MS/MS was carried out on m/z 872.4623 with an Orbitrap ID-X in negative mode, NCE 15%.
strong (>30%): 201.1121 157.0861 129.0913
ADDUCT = [M+HCOO]-
FORMULA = C42H69NO15
CLASS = Carbohydrates and carbohydrate conjugates
NAME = josamycin
SMILES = COC1C(OC(C)=O)CC(=O)OC(C)CC=CC=CC(O)C(C)CC(CC=O)C1OC1OC(C)C(OC2CC(C)(O)C(OC(=O)CC(C)C)C(C)O2)C(N(C)C)C1O
